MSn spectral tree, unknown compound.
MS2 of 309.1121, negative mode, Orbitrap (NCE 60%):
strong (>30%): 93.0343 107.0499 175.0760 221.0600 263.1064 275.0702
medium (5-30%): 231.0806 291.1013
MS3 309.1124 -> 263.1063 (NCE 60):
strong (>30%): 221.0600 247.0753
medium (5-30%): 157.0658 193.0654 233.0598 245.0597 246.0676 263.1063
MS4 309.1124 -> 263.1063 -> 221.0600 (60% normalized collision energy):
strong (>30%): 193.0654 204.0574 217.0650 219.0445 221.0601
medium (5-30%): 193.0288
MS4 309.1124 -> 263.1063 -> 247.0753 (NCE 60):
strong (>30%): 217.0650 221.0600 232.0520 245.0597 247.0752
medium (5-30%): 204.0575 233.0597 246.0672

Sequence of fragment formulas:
C19H17O4- -(CH2O2)-> C18H15O2- -(C3H6)-> C15H9O2-
C19H17O4- -(CH2O2)-> C18H15O2- -(CH4)-> C17H11O2-
ADDUCT	[M-H]-
FORMULA	C19H18O4
CLASS	Phenanthrenes and derivatives / Phenanthrols
SMILES	CC1Cc2ccc3c(c2C(O)C1)C(=O)c1cccc(O)c1C3O
